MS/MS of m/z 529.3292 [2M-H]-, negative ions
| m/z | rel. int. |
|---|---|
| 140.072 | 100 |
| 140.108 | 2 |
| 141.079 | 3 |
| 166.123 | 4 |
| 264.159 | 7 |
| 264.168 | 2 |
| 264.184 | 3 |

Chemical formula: C15H23NO3. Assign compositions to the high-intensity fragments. 264.159 C15H22NO3-, 166.123 C10H16NO-, 140.072 C7H10NO2-. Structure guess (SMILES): O=C(O)C1CC2CCC1N2C(=O)C1CCCCCC1. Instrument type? Bruker timsTOF Pro 2. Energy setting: 60 eV. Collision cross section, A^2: 230.8.
